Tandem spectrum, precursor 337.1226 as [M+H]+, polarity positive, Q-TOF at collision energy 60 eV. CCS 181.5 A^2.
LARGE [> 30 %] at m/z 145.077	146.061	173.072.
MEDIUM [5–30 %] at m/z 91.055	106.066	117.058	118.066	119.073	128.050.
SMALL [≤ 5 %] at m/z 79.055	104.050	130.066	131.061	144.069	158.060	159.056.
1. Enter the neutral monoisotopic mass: 336.1144
2. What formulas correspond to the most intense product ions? 173.072 C10H9N2O+, 146.061 C9H8NO+, 145.077 C9H9N2+, 118.066 C8H8N+, 106.066 C7H8N+
3. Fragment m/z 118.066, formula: C8H8N+
4. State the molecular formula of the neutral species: C16H20N2O4S
5. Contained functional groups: aniline nitrogen; sulfonamide; benzene ring
6. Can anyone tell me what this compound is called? N-[4-methyl-3-(1,3-oxazol-2-yl)phenyl]-1-(oxan-2-yl)methanesulfonamide
7. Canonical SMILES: o1ccnc1-c1cc(NS(=O)(=O)CC2CCCCO2)ccc1C
